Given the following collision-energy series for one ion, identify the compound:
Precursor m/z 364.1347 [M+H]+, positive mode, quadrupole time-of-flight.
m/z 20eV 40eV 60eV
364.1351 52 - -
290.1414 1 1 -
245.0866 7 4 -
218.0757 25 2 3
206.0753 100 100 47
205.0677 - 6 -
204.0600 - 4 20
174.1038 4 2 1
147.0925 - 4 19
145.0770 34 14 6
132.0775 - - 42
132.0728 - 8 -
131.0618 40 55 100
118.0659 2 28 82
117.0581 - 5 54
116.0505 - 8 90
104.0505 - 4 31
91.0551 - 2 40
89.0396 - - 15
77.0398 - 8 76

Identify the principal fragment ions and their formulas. 218.0757 C11H12N3S+; 206.0753 C10H12N3S+; 204.0600 C10H10N3S+; 91.0551 C7H7+; 89.0396 C7H5+; 77.0398 C6H5+
Proposed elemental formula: C18H17N7S
Give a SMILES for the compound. n1(-c2ccccc2)nnnc1CSc1nnc(-c2ccccc2C)n1C
